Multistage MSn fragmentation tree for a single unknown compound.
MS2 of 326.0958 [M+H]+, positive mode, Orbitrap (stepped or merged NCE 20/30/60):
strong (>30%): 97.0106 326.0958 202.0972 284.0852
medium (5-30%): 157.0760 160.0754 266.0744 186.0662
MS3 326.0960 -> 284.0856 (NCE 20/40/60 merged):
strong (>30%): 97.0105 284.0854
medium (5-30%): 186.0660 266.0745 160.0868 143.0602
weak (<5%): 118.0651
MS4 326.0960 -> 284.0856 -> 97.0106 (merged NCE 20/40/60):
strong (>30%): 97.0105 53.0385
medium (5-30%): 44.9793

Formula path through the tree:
C17H16N3O2S+ -(C2H2O)-> C15H14N3OS+ -(C10H9N3O)-> C5H5S+
Proposed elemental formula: C17H15N3O2S
Annotation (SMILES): O=C1CC(c2noc(Cc3cccs3)n2)CN1c1ccccc1
